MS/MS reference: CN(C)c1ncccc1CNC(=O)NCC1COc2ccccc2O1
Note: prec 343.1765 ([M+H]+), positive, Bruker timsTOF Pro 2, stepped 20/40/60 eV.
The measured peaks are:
**>30%** 92.050 [C6H6N+]; 123.092 [C7H11N2+]; 135.092 [C8H11N2+]; 178.098 [C9H12N3O+]
**5-30%** 343.176 [C18H23N4O3+]
**<5%** 94.065 [C6H8N+]; 108.069 [C6H8N2+]; 169.171
Ion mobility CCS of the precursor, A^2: 178.6
